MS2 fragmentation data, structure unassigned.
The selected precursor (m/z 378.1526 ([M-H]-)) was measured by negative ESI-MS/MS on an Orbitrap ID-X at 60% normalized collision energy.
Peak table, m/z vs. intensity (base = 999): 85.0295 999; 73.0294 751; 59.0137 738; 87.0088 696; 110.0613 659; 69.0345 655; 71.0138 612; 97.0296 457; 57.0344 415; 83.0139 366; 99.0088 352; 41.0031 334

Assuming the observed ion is [M-H]-, M is 378.1526 + 1.0073 = 379.1599 Da.
Of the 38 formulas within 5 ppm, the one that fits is C14H25N3O9 (+2.1 ppm, RDBE 4).
Formulas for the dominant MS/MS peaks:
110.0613 C6H8NO-, loss of C8H16N2O8
87.0088 C3H3O3-, loss of C11H21N3O6
85.0295 C4H5O2-, loss of C10H19N3O7
73.0294 C3H5O2-, loss of C11H19N3O7
71.0138 C3H3O2-, loss of C11H21N3O7
69.0345 C4H5O-, loss of C10H19N3O8
59.0137 C2H3O2-, loss of C12H21N3O7; acetate or sugar cross-ring ion
Substructures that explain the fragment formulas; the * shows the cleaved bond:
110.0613 *C1CC(N)C(*)OC1C
Our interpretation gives Kasuminl (C14H25N3O9): CC1OC(OC2C(O)C(O)C(O)C(O)C2O)C(N)CC1N=C(N)C(=O)O
Name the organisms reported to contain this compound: Streptomyces kasugaensis, Streptomyces celluloflavus
